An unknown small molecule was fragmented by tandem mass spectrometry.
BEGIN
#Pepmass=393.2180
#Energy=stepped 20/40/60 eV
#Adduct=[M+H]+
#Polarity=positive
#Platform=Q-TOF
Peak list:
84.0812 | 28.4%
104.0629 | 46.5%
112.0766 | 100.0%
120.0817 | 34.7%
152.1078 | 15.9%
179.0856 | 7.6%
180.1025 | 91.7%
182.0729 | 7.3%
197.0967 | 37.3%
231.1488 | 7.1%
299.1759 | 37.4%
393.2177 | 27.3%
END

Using [M+H]+, the arithmetic 393.2180 - 1.0073 gives 392.2107 Da for M.
Only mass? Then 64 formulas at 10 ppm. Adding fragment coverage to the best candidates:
C17H28N8OS +0.1 ppm, 100%
C24H28N2O3 +1.9 ppm, 100%
C18H29N6O2P +4.5 ppm, 100%
C17H25FN8O2 +5.8 ppm, 100%
Coverage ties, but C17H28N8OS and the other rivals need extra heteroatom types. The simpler C24H28N2O3 is right (+1.9 ppm; RDBE 12).
Here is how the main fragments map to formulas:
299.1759 C18H23N2O2+, loss of C6H6O
197.0967 C14H13O+, loss of C10H16N2O2
180.1025 C10H14NO2+, loss of C14H15NO
112.0766 C6H10NO+, loss of C18H19NO2
104.0629 C8H8+, loss of C16H21N2O3
Suggested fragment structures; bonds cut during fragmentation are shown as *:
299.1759 *Cc1ccc(CNC(=O)C2CCN(C(=O)C3CC3)CC2)cc1
197.0967 *Cc1ccc(COc2ccccc2)cc1
180.1025 *C(=O)C1CCN(C(=O)C2CC2)CC1
104.0629 *Cc1ccc(C*)cc1
Structure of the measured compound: 1-cyclopropanecarbonyl-N-{[4-(phenoxymethyl)phenyl]methyl}piperidine-4-carboxamide, C24H28N2O3, c1ccccc1OCc1ccc(CNC(=O)C2CCN(C(=O)C3CC3)CC2)cc1.
